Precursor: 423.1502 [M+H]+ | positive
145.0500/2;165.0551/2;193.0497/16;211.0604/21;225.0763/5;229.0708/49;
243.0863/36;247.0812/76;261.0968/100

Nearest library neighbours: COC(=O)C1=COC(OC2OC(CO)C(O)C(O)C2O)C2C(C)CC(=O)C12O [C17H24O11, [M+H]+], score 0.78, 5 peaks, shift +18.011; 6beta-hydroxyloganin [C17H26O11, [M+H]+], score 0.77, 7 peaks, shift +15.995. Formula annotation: C17H26O12. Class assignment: Lipids and lipid-like molecules > Prenol lipids > Terpene glycosides. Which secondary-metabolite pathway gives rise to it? Terpenoids > Monoterpenoids. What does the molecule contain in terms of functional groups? ester, alcohol, methoxy, glycoside. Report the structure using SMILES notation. COC(=O)C1=COC(OC2OC(CO)C(O)C(O)C2O)C2C(CO)C(O)C(O)C12. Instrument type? Orbitrap ID-X. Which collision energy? NCE 15.
